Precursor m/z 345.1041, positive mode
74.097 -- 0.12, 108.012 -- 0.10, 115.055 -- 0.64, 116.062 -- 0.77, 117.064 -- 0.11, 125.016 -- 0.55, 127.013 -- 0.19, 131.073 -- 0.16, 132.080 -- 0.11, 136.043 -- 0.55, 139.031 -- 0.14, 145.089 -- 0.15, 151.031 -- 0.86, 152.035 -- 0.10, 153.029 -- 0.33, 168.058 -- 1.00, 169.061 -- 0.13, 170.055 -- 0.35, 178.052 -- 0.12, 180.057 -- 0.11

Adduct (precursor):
[M+H]+
What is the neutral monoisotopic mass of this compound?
344.0961
Possible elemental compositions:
C15H21ClN2O3S (+2.0 ppm), C17H22Cl2O3 (+6.5 ppm), C19H12F4N2 (+9.2 ppm), C11H23Cl2N4O2P (+9.5 ppm); 97 CHNOPSFCl formulas within 10 ppm
Neutral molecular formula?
C15H21ClN2O3S
Give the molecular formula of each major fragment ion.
168.058 C9H11ClN+; 151.031 C9H8Cl+; 125.016 C7H6Cl+; 116.062 C9H8+; 115.055 C9H7+
List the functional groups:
amide, sulfonamide, benzene ring, aryl chloride
Structure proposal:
CCN(CC)S(=O)(=O)CC(=O)NC1CC1c1cccc(Cl)c1
MS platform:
Bruker timsTOF Pro 2
Energy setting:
40 eV
CCS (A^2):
176.0
